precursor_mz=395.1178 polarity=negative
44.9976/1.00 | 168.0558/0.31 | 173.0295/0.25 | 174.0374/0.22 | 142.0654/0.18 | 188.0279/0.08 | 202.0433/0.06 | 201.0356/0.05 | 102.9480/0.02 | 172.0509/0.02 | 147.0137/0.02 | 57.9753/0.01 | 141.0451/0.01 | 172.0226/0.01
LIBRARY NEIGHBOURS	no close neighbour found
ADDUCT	[M+HCOO]-
CANDIDATE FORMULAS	C9H22ClF2N6O2P (-0.7 ppm), C19H18N4OS (-1.5 ppm), C13H23ClF4N2S (-3.0 ppm), C10H17F2N8O2P (+4.5 ppm); 43 CHNOPSFCl formulas within 5 ppm
FORMULA	C19H18N4OS
FRAGMENTS	188.0279 C9H6N3S-
SMILES	Cc1ccc(CNC(=O)CSc2ccc(-c3ccncc3)nn2)cc1
INSTRUMENT	Orbitrap ID-X
COLLISION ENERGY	NCE 60%
